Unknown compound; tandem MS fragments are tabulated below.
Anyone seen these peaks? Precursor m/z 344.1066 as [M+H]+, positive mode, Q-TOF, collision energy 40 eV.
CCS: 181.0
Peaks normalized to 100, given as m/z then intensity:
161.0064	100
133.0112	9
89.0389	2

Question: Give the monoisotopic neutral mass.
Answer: 343.0991
Question: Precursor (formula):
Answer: C17H18N3O3S+
Question: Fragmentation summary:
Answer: 161.0064 C9H5OS+, 133.0112 C8H5S+
Question: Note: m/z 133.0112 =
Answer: C8H5S+
Question: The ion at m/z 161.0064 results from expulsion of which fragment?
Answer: C8H13N3O2
Question: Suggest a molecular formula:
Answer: C17H17N3O3S
Question: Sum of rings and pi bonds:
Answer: 11
Question: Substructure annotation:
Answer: amide, methoxy, benzene ring, pyrrolidine, thiophene
Question: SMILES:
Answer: COC1CC(c2nnc(C)o2)N(C(=O)c2cc3ccccc3s2)C1
